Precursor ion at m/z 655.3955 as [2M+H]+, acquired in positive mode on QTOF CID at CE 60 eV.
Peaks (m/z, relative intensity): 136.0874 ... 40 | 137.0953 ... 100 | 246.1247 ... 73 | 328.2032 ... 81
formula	C19H25N3O2
precursor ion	C38H51N6O4+
groups	benzene ring
smiles	c1cc(OC2CCCCC2)ccc1OCc1nnc2n1CCCC2
